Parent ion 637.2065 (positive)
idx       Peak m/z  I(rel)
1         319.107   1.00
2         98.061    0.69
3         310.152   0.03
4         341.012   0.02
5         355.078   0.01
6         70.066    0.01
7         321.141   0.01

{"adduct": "[2M+H]+", "formula": "C14H14F4N2O2", "fragments": "98.061 C5H8NO+", "groups": "amide, lactam, benzene ring, trifluoromethyl", "name": "1-methyl-5-oxo-N-[3-(1,2,2,2-tetrafluoroethyl)phenyl]pyrrolidine-2-carboxamide", "smiles": "CN1C(=O)CCC1C(=O)Nc1cccc(C(F)C(F)(F)F)c1", "instrument": "Bruker timsTOF Pro 2", "collision_energy": "40 eV", "ccs": "240.1"}
